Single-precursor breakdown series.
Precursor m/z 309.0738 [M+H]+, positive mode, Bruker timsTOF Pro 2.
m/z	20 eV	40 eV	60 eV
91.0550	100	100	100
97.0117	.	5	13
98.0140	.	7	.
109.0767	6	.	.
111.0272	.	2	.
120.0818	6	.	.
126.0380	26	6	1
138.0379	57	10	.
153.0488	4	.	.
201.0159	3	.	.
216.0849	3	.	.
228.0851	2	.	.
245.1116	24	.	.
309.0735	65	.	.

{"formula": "C14H16N2O2S2", "smiles": "O=S(=O)(Cc1ccccc1)NCc1nc(C2CC2)cs1"}
